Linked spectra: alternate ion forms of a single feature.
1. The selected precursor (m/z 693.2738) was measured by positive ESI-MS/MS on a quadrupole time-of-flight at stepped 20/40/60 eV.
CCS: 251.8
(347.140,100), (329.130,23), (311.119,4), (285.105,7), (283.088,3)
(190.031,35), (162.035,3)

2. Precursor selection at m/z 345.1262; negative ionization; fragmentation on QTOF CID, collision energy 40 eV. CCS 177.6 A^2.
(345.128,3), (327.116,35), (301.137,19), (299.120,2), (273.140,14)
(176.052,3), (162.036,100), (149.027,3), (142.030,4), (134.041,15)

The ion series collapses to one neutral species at 346.1333 from 693.2738 as [2M+H]+, 346.1335 from 345.1262 as [M-H]-.
Which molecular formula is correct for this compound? C18H19FN2O4. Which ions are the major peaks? from the [M-H]- precursor, 327.116 C18H16FN2O3-, 301.137 C17H18FN2O2-, 273.140 C16H18FN2O-, 162.036 C9H5FNO-, 134.041 C8H5FN-. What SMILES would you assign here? O=C(O)CCC1CCCN(C(=O)c2cc(=O)[nH]c3cc(F)ccc23)C1.
